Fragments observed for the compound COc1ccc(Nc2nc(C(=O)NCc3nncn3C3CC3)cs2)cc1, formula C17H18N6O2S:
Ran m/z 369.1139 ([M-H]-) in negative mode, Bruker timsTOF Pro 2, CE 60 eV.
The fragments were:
107.0377	25
118.0298	100
124.9797	2
132.0324	22
134.0241	3
150.0016	87
156.0325	6
190.0205	4
CCS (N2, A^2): 188.6
